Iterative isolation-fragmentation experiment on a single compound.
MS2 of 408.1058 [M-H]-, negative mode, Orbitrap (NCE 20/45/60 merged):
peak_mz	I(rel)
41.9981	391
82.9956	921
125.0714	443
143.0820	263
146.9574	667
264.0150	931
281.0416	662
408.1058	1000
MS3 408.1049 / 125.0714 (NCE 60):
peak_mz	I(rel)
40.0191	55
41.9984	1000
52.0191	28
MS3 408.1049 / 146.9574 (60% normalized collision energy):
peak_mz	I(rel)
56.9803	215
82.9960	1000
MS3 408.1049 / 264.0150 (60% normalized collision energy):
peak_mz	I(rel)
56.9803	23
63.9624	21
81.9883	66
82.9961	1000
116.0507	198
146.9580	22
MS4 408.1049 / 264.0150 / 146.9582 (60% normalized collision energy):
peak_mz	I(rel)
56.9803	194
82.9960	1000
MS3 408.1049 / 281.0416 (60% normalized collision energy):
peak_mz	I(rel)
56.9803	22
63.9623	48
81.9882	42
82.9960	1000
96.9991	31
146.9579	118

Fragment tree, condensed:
C18H22N3O4S2-, minus C12H13NO3S2 gives C6H9N2O-
C18H22N3O4S2-, minus C14H19N3O2 gives C4H3O2S2-
C18H22N3O4S2-, minus C6H12N2O2 gives C12H10NO2S2-, minus C8H7N gives C4H3O2S2-
C18H22N3O4S2-, minus C6H9NO2 gives C12H13N2O2S2-
Which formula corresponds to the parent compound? C18H23N3O4S2
Enter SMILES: CC(NC(=O)CCCCC(N)=O)c1ccccc1NS(=O)(=O)c1cccs1
